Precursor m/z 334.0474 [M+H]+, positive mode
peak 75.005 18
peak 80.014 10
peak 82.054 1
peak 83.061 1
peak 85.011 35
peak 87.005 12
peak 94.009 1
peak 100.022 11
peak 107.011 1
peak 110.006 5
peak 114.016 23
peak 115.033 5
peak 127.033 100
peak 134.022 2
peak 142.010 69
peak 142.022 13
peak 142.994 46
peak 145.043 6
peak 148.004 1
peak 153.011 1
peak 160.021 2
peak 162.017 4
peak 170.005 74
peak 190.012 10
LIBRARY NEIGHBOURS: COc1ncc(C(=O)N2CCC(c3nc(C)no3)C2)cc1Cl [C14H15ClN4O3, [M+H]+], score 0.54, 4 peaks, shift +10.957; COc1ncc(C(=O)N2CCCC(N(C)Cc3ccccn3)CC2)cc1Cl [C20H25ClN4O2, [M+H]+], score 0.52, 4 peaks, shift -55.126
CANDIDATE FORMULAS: C12H10F3N3O3S (+1.9 ppm), C9H12ClN7O3S (-2.9 ppm), C12H5F2N7O3 (-6.2 ppm), C9H6F3N7O4 (-9.6 ppm); 96 CHNOPSFCl formulas within 10 ppm
FORMULA: C12H10F3N3O3S
GROUPS: amide; alcohol; pyridine; thiazole; trifluoromethyl
SMILES: O=C(Nc1nc(CCO)cs1)c1c[nH]c(=O)c(C(F)(F)F)c1
INSTRUMENT: Bruker timsTOF Pro 2
COLLISION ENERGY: 60 eV
CCS: 174.3
